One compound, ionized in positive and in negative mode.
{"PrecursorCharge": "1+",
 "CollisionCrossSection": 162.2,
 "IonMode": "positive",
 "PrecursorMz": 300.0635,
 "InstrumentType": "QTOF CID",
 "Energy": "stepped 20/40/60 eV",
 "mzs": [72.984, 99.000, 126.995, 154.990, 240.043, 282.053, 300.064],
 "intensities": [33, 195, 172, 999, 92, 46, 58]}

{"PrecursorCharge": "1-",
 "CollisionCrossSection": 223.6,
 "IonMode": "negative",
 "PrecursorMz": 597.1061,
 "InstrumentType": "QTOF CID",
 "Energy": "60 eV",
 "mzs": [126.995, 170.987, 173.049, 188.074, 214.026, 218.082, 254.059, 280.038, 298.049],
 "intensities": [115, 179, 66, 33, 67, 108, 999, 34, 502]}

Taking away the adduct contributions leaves 299.0562 from 300.0635 as [M+H]+; 299.0567 from 597.1061 as [2M-H]-.
Formula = C13H14ClNO5
Fragments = from the [M+H]+ precursor, 282.053 C13H13ClNO4+; 240.043 C11H11ClNO3+; 154.990 C7H4ClO2+; 126.995 C6H4ClO+; 99.000 C5H4Cl+
Smiles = O=C(O)CC1CN(C(=O)c2cc(O)ccc2Cl)CCO1
Name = 2-[4-(2-chloro-5-hydroxybenzoyl)morpholin-2-yl]acetic acid
